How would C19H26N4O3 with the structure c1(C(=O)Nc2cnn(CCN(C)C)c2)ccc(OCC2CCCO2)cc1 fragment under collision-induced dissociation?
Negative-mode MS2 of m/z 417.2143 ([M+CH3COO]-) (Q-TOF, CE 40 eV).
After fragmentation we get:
357.1924: 100 "C19H25N4O3-", 272.1274: 58, 214.0619: 45 "C11H8N3O2-", 271.1220: 18 "C14H15N4O2-", 177.0888: 11, 92.0262: 8 "C4H2N3-", 187.0522: 8 "C10H7N2O2-", 271.1155: 8, 285.1158: 7, 214.0582: 7, 120.0215: 6 "C5H2N3O-"
CCS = 225.0
